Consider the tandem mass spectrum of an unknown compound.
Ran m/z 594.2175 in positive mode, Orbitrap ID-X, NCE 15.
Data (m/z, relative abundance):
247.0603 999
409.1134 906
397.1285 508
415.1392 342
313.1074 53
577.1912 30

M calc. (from [M+NH4]+): 594.2175 - 18.0338 = 576.1837 Da
My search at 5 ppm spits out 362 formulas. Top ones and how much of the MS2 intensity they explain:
C28H31F2N2O7P 0.0 ppm, 100%
C26H28N10O2S2 -0.2 ppm, 100%
C31H22F2N8O2 +0.5 ppm, 100%
C28H32O13 -1.1 ppm, 100%
Fragment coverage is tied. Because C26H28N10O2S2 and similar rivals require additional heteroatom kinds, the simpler C28H32O13 is chosen (-1.1 ppm; RDBE 13).
Diagnostic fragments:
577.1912 C28H33O13+, loss of ammonia from the adduct (H3N)
415.1392 C22H23O8+, loss of C6H13NO5
409.1134 C19H21O10+, loss of C9H15NO3
397.1285 C22H21O7+, loss of C6H15NO6
313.1074 C18H17O5+, loss of C10H19NO8
247.0603 C13H11O5+, loss of C15H25NO8
Bond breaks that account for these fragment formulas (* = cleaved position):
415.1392 *Oc1c2c(cc3c1OCO3)C(c1cc(OC)c(OC)c(OC)c1)C1C(=O)OCC1C2
409.1134 *C1c2cc3c(c(OC4OC(CO)C(O)C(O)C4O)c2CC2COC(=O)C21)OCO3
397.1285 *c1c2c(cc3c1OCO3)C(c1cc(OC)c(OC)c(OC)c1)C1C(=O)OCC1C2
247.0603 *Oc1c2c(cc3c1OCO3)C(*)C1C(=O)OCC1C2
Solution: (-)-beta-Peltatin-5-o-beta-D-glucopyranoside (C28H32O13), SMILES COc1cc(C2c3cc4c(c(OC5OC(CO)C(O)C(O)C5O)c3CC3COC(=O)C32)OCO4)cc(OC)c1OC.
